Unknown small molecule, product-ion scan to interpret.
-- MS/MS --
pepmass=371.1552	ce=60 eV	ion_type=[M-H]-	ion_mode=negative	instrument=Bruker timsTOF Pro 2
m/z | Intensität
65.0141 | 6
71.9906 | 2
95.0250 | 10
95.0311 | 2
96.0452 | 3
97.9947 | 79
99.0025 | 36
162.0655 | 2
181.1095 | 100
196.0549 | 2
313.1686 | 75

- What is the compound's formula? C19H24N4O2S
- Functional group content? amide, tertiary amine, benzene ring, piperazine, thiazole
- Annotation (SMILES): CC(C(=O)Nc1nccs1)N1CCN(C(=O)CCc2ccccc2)CC1
